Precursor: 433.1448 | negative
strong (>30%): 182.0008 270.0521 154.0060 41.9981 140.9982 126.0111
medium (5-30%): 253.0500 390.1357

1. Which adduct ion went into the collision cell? [M-H]-
2. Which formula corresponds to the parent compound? C21H24ClFN4O3
3. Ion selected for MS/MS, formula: C21H23ClFN4O3-
4. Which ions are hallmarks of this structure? 41.9981 = cyanate
5. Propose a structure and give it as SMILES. CC1CN(Cc2ccc(F)cc2)CCN1C(=O)COc1ccc(Cl)cc1NC(N)=O
6. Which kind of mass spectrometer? Orbitrap ID-X
7. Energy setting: stepped or merged NCE 20/30/60
